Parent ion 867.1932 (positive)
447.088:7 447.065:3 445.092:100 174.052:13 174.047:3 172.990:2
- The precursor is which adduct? [2M+Na]+
- Determine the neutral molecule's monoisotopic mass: 422.1025
- Which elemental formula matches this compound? C18H20Cl2N6O2
- Present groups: amide, benzene ring, aryl chloride
- Top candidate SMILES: CCC(CC)(NC(=O)c1cn(Cc2noc(C)n2)nn1)c1ccc(Cl)c(Cl)c1
- MS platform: Bruker timsTOF Pro 2
- Energy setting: stepped 20/40/60 eV
- Collision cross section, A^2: 283.5
